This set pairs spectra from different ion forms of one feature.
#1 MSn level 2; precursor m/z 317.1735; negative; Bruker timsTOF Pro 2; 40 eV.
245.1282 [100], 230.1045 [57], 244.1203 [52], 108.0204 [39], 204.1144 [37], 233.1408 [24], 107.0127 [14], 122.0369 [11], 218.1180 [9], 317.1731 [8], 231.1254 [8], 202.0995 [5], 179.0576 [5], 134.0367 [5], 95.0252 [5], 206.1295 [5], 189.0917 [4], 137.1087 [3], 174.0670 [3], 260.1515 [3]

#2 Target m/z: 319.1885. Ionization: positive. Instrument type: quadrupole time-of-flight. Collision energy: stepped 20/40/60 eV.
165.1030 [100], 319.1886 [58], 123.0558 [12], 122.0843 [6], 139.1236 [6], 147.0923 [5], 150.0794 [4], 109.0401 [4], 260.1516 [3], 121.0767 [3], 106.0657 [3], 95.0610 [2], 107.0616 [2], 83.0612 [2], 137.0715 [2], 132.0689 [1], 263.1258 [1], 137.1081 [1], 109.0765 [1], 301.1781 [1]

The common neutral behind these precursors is 318.1808 from 317.1735 as [M-H]-; 318.1812 from 319.1885 as [M+H]+.
FORMULA	C15H22N6O2
FRAGMENTS	from the [M+H]+ precursor, 165.1030 C9H13N2O+; 147.0923 C9H11N2+; 139.1236 C8H15N2+; 123.0558 C6H7N2O+; 122.0843 C7H10N2+
SMILES	CNC(=O)Cn1cc(NC(=O)c2cn(C)nc2C(C)(C)C)cn1
